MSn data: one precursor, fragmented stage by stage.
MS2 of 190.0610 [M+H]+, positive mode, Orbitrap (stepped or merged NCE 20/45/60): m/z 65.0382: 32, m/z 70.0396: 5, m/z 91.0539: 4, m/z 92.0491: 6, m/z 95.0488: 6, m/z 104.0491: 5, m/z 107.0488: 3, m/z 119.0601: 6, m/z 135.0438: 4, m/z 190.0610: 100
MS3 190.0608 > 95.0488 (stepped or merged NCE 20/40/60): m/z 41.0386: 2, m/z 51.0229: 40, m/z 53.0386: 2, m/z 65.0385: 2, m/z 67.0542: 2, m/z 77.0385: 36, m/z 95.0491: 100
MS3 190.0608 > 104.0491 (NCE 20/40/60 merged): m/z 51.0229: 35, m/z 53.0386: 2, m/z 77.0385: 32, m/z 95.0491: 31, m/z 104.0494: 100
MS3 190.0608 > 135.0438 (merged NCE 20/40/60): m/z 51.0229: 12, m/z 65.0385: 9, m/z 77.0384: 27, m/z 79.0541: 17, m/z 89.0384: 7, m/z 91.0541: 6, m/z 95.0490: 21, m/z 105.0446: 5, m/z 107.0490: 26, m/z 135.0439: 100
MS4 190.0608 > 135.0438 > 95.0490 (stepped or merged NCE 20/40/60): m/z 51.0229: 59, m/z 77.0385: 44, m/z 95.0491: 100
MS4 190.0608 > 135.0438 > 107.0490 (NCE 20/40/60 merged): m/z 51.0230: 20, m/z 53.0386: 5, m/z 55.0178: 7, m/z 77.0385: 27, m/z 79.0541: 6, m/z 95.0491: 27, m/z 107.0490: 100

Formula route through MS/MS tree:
C9H8N3O2+ -(C3HN3O)-> C6H7O+
C9H8N3O2+ -(CHN3)-> C8H7O2+ -(C2O)-> C6H7O+
C9H8N3O2+ -(CHN3)-> C8H7O2+ -(CO)-> C7H7O+
Question: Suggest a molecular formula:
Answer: C9H7N3O2
Question: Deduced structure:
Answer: O=C(O)c1ccc(-n2cncn2)cc1
